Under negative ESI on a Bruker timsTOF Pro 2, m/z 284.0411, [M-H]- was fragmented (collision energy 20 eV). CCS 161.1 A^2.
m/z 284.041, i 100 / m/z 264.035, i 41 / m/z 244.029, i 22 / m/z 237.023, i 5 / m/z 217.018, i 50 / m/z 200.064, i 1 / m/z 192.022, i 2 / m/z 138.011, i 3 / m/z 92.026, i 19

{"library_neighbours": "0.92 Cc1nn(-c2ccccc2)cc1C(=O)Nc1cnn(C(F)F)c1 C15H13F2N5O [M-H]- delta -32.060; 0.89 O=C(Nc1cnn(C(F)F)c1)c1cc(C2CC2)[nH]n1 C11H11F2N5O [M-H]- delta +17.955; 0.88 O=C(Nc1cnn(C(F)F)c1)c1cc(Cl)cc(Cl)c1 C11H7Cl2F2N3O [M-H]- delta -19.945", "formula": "C12H10ClF2N3O", "smiles": "Cc1ccc(C(=O)Nc2cnn(C(F)F)c2)cc1Cl", "name": "3-chloro-N-[1-(difluoromethyl)-1H-pyrazol-4-yl]-4-methylbenzamide"}
